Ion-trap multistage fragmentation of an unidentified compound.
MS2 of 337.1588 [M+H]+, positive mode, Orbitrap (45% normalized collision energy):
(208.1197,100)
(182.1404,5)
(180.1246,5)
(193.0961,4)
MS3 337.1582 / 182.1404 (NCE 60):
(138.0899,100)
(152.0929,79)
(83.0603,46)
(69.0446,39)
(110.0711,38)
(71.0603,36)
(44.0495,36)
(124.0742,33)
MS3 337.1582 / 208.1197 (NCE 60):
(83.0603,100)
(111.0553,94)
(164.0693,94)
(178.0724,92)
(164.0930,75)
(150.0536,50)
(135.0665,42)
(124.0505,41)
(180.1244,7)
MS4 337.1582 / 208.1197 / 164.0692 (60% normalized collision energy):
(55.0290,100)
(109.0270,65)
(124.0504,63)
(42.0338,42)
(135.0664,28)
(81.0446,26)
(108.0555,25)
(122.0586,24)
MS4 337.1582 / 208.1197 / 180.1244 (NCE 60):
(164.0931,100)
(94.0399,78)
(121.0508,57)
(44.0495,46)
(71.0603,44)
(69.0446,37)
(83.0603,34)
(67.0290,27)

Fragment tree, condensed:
C15H19F2N6O+, minus C7H3F2NO gives C8H16N5+
C15H19F2N6O+, minus C6H5F2N gives C9H14N5O+, minus C2H6N gives C7H8N4O+
C15H19F2N6O+, minus C6H5F2N gives C9H14N5O+, minus CO gives C8H14N5+
Give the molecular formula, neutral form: C15H18F2N6O
Annotated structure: c1c(F)cc(F)cc1NC(=O)Nc1cnc(N(C)C)nc1N(C)C
